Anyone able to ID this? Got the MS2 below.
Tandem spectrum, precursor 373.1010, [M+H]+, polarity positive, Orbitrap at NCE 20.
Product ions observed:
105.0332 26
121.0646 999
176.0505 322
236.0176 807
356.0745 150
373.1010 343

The [M+H]+ assignment implies a neutral mass of 373.1010 - 1.0073 = 372.0937 Da.
Considering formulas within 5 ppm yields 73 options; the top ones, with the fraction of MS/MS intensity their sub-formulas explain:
C16H15F3N2O5 +1.1 ppm, 100%
C11H13FN8O6 -1.3 ppm, 100%
C19H17FN2O3S -1.8 ppm, 100%
C12H14F2N8O2S +2.3 ppm, 100%
C17H11F3N6O -2.5 ppm, 100%
Fragment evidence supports C19H17FN2O3S and C16H15F3N2O5 equally; accepted formula C19H17FN2O3S at -1.8 ppm with RDBE 12.
Going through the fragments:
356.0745 C19H15FNO3S+, loss of ammonia (H3N)
236.0176 C11H7FNO2S+, loss of C8H11NO
121.0646 C8H9O+, loss of C11H9FN2O2S
Verdict: COc1cccc(CNC(=O)CSc2ncc(-c3ccc(F)cc3)o2)c1 (formula C19H17FN2O3S).
